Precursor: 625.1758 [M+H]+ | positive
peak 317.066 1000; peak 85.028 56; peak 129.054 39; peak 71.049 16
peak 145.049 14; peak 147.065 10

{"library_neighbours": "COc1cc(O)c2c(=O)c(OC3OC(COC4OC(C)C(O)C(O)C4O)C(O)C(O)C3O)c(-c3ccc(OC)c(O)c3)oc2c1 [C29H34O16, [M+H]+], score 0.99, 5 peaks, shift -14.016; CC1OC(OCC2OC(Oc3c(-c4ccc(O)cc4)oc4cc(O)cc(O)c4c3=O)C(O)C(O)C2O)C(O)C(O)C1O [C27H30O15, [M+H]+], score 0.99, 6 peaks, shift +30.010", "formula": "C28H32O16", "fragments": "317.066 C16H13O7+; 129.054 C6H9O3+; 85.028 C4H5O2+", "np_class": "Shikimates and Phenylpropanoids > Flavonoids", "name": "Isorhamnetin 3-neohesperidoside", "smiles": "COc1cc(-c2oc3cc(O)cc(O)c3c(=O)c2OC2OC(CO)C(O)C(O)C2OC2OC(C)C(O)C(O)C2O)ccc1O", "reported_from": "Calendula officinalis, Zea mays", "instrument": "Orbitrap ID-X", "collision_energy": "NCE 20%"}
